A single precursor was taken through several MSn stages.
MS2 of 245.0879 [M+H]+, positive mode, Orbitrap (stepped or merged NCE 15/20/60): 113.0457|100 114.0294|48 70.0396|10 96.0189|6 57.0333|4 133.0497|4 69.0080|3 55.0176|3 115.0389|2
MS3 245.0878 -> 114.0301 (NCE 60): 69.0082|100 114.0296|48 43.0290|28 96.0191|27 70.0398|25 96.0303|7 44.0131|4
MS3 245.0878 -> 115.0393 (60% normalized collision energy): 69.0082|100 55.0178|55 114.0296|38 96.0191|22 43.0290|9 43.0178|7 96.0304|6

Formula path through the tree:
C8H13N4O5+ -(C3H6N4O2)-> C5H7O3+
Formula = C8H12N4O5
Smiles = NC(=O)c1ncn(C2OC(CO)C(O)C2O)n1
Name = ribavirin
Main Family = Trichocomaceae
